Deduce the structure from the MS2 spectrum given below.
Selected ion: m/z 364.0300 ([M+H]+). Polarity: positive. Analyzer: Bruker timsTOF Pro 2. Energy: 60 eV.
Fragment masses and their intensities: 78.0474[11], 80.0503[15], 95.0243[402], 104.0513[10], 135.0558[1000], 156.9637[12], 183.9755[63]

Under [M+H]+, neutral M equals 364.0300 - 1.0073 = 363.0227 Da.
Elemental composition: C15H14BrN3O3, +2.4 ppm, RDBE 10.
Identify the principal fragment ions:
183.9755 C7H7BrN+, loss of C8H8N2O3
135.0558 C7H7N2O+, loss of C8H8BrNO2
95.0243 C4H3N2O+, loss of C11H12BrNO2
Substructures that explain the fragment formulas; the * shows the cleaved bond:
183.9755 *NC(*)c1ccccc1Br
135.0558 *C(=O)c1cnn(C2CC2)c1
95.0243 *C(=O)c1cnn(*)c1
Structure: O=C(NC(C(=O)O)c1ccccc1Br)c1cnn(C2CC2)c1 (C15H14BrN3O3).
FYI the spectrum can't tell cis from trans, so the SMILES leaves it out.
